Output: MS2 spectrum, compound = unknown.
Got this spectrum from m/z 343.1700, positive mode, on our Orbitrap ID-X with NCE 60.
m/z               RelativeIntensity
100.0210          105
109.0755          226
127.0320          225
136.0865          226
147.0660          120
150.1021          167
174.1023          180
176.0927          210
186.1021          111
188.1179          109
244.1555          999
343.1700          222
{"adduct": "[M+H]+", "formula": "C17H22N6S", "smiles": "Cc1ncnc(N2CC3CN(c4nc(C5CC5)ns4)CC3C2)c1C", "name": "4-[5-(3-cyclopropyl-1,2,4-thiadiazol-5-yl)-octahydropyrrolo[3,4-c]pyrrol-2-yl]-5,6-dimethylpyrimidine"}
